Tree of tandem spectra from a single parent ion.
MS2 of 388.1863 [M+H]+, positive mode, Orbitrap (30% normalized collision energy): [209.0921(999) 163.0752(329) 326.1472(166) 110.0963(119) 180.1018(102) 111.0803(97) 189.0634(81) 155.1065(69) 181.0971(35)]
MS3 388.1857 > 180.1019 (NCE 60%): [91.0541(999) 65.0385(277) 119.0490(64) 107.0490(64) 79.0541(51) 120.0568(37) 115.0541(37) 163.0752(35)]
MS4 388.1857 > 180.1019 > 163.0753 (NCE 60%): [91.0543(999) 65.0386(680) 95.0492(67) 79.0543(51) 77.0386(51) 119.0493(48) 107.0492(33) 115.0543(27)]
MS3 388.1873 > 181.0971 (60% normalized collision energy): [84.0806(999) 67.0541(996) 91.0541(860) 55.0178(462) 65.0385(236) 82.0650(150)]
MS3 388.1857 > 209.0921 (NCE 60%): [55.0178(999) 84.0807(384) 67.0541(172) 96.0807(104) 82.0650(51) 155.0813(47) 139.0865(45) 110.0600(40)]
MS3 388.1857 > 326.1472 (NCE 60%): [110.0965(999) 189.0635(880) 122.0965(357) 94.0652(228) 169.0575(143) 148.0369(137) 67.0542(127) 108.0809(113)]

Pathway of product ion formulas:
C20H26N3O5+ -(C10H12N2O3)-> C10H14NO2+ -(H3N)-> C10H11O2+
C20H26N3O5+ -(C11H13NO3)-> C9H13N2O2+
C20H26N3O5+ -(C10H13NO2)-> C10H13N2O3+
Best-fit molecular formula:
C20H25N3O5
Which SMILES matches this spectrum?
O=C(CCN1C(=O)NC2(CCCC2)C1=O)NCCc1ccc2c(c1)OCCO2
